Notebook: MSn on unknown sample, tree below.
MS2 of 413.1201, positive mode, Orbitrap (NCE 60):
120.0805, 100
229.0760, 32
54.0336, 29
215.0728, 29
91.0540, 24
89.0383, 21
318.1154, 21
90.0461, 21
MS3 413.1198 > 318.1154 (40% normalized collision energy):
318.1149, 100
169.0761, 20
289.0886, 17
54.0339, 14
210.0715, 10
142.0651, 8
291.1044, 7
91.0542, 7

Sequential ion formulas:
C19H18FN6O2S+ -(CH5NO2S)-> C18H13FN5+
{"adduct": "[M+H]+", "formula": "C19H17FN6O2S", "smiles": "CNS(=O)(=O)c1ccc(CNc2ccc3nnc(-c4ccccc4F)n3n2)cc1"}
